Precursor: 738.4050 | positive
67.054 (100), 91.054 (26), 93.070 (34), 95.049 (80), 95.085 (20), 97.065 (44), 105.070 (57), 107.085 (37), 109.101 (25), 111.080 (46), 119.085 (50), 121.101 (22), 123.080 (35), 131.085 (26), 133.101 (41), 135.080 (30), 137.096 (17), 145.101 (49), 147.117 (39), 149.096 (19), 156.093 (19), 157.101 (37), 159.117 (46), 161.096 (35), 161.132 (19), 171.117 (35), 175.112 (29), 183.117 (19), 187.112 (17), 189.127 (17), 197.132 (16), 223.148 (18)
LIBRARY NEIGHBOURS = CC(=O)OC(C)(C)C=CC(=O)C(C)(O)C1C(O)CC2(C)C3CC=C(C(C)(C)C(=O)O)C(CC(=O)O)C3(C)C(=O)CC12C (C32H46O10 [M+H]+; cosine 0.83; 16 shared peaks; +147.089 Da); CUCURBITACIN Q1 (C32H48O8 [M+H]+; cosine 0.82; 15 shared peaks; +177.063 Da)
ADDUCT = [M+NH4]+
FORMULA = C38H56O13
PRECURSOR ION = C38H60NO13+
CLASS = Steroids and steroid derivatives / Steroidal glycosides
NP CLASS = Terpenoids > Triterpenoids
SMILES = C(C)(O)(C(=O)C=CC(C)(C)OC(C)=O)C1C(O)CC2(C)C3CC=C4C(CC(OC5OC(CO)C(O)C(O)C5O)C(=O)C4(C)C)C3(C)C(=O)CC12C
NAME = Arvenin I
REPORTED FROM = Citrullus colocynthis, Iberis umbellata
INSTRUMENT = Orbitrap ID-X
COLLISION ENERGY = NCE 60%
